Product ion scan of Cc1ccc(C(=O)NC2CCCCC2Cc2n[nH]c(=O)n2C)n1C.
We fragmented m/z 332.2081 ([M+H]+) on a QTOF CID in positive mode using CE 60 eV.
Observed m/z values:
large, over 30%	122.061 [C7H8NO+]
medium, 5 to 30%	67.054 [C5H7+] 77.038 [C6H5+] 81.070 [C6H9+] 94.065 [C6H8N+] 112.051 [C4H6N3O+] 113.058
small, up to 5%	79.054 [C6H7+] 81.057 [C5H7N+] 93.057 [C6H7N+] 96.081 [C6H10N+] 114.066 [C4H8N3O+] 194.129 [C10H16N3O+]
